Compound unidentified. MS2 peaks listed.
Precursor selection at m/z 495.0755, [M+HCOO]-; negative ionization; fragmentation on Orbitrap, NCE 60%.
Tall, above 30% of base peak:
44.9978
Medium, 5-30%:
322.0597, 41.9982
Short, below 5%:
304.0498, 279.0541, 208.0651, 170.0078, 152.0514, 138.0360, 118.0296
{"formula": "C20H14F4N4O2S", "smiles": "CC1(C)C(=O)N(c2ccc(C#N)c(C(F)(F)F)c2)C(=S)N1c1ccc(C(N)=O)c(F)c1", "name": "N-desmethyl enzalutamide"}
